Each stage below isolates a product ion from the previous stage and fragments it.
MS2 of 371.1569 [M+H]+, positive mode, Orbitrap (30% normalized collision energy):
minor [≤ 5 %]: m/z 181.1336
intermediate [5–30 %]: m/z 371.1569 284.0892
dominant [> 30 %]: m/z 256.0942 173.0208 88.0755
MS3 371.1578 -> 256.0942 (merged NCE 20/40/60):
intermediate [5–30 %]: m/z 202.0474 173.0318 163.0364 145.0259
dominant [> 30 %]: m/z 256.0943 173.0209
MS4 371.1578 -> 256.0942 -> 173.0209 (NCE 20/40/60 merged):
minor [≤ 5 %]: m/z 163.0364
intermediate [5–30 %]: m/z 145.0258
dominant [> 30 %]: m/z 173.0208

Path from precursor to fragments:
C18H22F3N2O3+ -(C5H9NO2)-> C13H13F3NO+ -(C5H9N)-> C8H4F3O+
FORMULA	C18H21F3N2O3
SMILES	O=C(c1cccc(C(F)(F)F)c1)N1CCC(C(=O)N2CCOCC2)CC1
